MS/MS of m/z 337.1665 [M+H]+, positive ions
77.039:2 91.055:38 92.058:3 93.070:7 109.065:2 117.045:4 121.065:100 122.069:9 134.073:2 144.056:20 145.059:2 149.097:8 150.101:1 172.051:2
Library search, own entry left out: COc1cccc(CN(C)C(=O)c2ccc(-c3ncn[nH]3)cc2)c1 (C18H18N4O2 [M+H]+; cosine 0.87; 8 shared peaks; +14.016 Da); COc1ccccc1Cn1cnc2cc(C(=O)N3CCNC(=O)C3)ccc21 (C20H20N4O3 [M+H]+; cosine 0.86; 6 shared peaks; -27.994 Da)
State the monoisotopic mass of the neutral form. 336.1586
State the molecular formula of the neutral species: C19H20N4O2
RDBE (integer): 12
Putative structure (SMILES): COc1ccccc1C(C)CNC(=O)c1cccc(-n2cccn2)n1
Any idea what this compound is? N-[2-(2-methoxyphenyl)propyl]-6-(1H-pyrazol-1-yl)pyridine-2-carboxamide
MS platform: Bruker timsTOF Pro 2
Which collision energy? 40 eV
CCS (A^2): 181.6
